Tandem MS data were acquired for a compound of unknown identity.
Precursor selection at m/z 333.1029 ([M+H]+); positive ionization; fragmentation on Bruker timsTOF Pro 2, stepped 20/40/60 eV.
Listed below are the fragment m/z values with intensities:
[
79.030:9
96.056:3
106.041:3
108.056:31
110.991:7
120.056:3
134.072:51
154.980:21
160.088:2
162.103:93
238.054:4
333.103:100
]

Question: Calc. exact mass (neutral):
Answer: 332.0943
Question: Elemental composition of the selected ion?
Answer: C15H17N4O3S+
Question: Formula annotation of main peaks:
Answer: 162.103 C9H12N3+; 154.980 C6H3O3S+; 134.072 C7H8N3+; 108.056 C5H6N3+; 79.030 C4H3N2+
Question: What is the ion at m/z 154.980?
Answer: C6H3O3S+
Question: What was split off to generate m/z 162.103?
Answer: C6H5NO3S
Question: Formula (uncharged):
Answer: C15H16N4O3S
Question: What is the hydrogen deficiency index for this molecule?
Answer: 10
Question: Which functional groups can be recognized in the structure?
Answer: carboxylic acid, amide, aniline nitrogen, piperidine, thiophene, pyrimidine
Question: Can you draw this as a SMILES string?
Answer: N1(c2ncccn2)CCCC(NC(=O)c2ccc(C(=O)O)s2)C1
Question: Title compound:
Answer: 5-{[1-(pyrimidin-2-yl)piperidin-3-yl]carbamoyl}thiophene-2-carboxylic acid
